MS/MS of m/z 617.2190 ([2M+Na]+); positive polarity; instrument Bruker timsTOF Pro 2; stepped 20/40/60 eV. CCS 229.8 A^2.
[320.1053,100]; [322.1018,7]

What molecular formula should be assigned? C13H19N3O3S
